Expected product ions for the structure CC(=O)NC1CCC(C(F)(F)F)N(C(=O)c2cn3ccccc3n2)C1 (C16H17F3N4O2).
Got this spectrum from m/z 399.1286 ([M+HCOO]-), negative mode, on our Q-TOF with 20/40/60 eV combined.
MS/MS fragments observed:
strong (>30%): 137.0836 353.1209
medium (5-30%): 196.0990 293.1056 353.1018 353.1135
weak (<5%): 117.0482 146.0223 222.0661
Ion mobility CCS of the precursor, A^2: 186.7
